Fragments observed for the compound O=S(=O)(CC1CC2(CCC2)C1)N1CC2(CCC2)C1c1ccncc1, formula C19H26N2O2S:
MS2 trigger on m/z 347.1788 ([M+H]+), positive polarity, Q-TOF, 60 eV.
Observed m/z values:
#m/z (Th)  norm. int.  annotation
79.043  661  C5H5N+
80.051  265  C5H6N+
93.058  151  C6H7N+
105.046  508  C6H5N2+
106.066  189  C7H8N+
107.062  223  C6H7N2+
117.058  277  C8H7N+
118.066  1000  C8H8N+
119.061  111  C7H7N2+
130.066  179  C9H8N+
144.081  177  C10H10N+
145.078  571  C9H9N2+
146.097  188  C10H12N+
157.076  252  C10H9N2+
158.084  144  C10H10N2+
173.108  172  C11H13N2+
Ion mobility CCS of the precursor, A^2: 193.5
